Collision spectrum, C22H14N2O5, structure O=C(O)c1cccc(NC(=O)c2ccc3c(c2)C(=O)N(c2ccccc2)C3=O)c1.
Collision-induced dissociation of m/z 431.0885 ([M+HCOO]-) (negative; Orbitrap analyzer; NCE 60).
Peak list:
strong (>30%): 92.050 [C6H6N-] 162.019 [C8H4NO3-] 196.076 [C13H10NO-] 222.055 [C14H8NO2-] 240.066 [C14H10NO3-]
medium (5-30%): 41.998 [CNO-] 118.029 [C7H4NO-] 194.060 [C13H8NO-]
